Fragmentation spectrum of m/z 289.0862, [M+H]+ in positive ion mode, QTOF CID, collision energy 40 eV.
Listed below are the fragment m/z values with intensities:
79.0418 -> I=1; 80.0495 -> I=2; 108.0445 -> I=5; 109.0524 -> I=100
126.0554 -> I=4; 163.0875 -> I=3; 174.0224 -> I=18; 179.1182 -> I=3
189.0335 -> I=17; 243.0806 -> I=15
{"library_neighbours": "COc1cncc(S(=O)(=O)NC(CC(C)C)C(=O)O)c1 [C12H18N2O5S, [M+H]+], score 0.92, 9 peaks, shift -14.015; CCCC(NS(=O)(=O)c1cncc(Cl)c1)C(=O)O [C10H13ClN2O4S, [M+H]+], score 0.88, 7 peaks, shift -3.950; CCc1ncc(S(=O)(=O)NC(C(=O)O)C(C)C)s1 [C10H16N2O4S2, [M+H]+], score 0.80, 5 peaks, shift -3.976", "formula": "C11H16N2O5S", "fragments": "189.0335 C6H9N2O3S+, 174.0224 C6H8NO3S+, 109.0524 C6H7NO+", "rdbe": "5", "smiles": "COc1cncc(S(=O)(=O)NC(C(=O)O)C(C)C)c1"}
